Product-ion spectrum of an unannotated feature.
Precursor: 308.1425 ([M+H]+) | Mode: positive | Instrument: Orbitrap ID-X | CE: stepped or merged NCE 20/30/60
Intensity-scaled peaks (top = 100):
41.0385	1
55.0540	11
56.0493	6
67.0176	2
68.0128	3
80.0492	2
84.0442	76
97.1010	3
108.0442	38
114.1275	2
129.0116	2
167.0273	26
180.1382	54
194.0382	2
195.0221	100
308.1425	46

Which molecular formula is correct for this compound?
C15H21N3O2S
Best-matching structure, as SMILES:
O=C(CC1CSc2nccc(=O)n21)NC1CCCCCC1
